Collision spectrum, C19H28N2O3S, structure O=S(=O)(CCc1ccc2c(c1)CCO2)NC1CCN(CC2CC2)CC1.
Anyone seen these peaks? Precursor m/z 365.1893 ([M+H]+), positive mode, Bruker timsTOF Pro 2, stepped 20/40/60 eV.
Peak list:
strong (>30%): 138.1283 365.1904
medium (5-30%): 84.0812 91.0546 147.0810
weak (<5%): 107.0497 110.0966 119.0860 128.0623 132.0575
